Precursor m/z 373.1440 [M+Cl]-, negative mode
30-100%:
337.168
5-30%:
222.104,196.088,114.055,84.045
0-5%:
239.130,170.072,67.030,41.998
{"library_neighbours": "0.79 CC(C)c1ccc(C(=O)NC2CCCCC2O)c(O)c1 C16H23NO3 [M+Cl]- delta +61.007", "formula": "C16H23FN4O3", "fragments": "337.168 C16H22FN4O3-, 41.998 CNO-", "neutral_losses": "ClH (hydrogen chloride) to 337.168", "rdbe": "7", "smiles": "CC(C)c1nc(N2CCN(C(=O)C3CCOC3)CC2)[nH]c(=O)c1F", "name": "5-fluoro-2-[4-(oxolane-3-carbonyl)piperazin-1-yl]-6-(propan-2-yl)-3,4-dihydropyrimidin-4-one", "instrument": "Orbitrap ID-X, MSn scans merged into one pseudo-MS2", "collision_energy": "merged NCE 15/20/40/60"}
